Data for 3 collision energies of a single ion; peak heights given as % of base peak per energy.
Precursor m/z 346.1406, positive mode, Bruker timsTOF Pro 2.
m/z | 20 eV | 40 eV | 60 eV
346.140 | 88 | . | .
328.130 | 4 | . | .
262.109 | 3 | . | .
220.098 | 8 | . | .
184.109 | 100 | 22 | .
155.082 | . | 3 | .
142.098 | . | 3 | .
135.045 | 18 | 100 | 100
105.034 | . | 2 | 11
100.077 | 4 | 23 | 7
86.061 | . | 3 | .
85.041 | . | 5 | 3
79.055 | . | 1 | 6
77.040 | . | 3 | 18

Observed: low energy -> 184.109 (C8H14N3O2+) base peak; high energy -> 135.045 (C8H7O2+) base peak.
Q: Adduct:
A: [M+H]+
Q: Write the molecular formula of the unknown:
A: C17H19N3O5
Q: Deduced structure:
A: Cc1nnc(C2CN(C(=O)Cc3ccc4c(c3)OCO4)CC(C)O2)o1
